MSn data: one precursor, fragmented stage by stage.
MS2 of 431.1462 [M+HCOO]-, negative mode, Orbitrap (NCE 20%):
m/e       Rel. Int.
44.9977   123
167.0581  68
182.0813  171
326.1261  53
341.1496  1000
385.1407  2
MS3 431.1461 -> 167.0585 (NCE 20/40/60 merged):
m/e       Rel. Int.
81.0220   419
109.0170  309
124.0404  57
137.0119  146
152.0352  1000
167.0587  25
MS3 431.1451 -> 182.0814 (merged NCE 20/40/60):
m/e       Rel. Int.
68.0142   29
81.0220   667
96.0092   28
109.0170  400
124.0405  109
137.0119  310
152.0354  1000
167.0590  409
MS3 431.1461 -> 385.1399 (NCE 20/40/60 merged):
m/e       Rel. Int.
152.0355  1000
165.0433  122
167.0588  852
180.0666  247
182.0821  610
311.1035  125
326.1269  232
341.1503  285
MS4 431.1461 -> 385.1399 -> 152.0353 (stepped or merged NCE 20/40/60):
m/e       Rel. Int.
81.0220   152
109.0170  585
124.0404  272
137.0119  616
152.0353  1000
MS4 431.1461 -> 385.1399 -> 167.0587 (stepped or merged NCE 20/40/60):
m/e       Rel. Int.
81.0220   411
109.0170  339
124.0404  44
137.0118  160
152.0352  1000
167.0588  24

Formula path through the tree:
C21H23N2O8- -(C13H14NO5)-> C8H9NO3-
C21H23N2O8- -(C12H11NO5)-> C9H12NO3-
C21H23N2O8- -(CH2O2)-> C20H21N2O6- -(C12H12NO3)-> C8H9NO3-
1. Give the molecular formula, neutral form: C20H22N2O6
2. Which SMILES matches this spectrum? COc1cc(N2CC(CNC(=O)c3ccccc3)OC2=O)cc(OC)c1OC
